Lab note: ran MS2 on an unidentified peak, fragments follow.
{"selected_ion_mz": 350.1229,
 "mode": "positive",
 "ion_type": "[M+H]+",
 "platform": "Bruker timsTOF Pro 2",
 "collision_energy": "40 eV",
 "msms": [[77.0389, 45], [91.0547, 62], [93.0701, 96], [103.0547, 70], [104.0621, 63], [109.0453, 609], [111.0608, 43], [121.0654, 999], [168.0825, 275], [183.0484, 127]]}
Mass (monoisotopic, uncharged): 349.1148
PRECURSOR_FORMULA: C18H21FNO3S+
Identify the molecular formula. C18H20FNO3S
Rings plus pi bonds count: 9
Any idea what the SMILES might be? CC(c1ccc(S(C)(=O)=O)cc1)N(C)C(=O)Cc1cccc(F)c1
Title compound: 2-(3-fluorophenyl)-N-[1-(4-methanesulfonylphenyl)ethyl]-N-methylacetamide
